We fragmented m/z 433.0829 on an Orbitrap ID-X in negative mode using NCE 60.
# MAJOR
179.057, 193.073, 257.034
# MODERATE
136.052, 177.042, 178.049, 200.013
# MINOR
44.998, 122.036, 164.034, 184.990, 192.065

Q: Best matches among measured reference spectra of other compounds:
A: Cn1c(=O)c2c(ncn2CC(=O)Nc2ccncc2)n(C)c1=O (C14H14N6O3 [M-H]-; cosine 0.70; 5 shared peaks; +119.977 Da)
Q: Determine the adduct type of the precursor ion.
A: [M+HCOO]-
Q: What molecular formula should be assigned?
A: C17H16N4O5S
Q: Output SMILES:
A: Cn1c(=O)c2c(nc(S(C)(=O)=O)n2C)n(CC#Cc2cccc(O)c2)c1=O
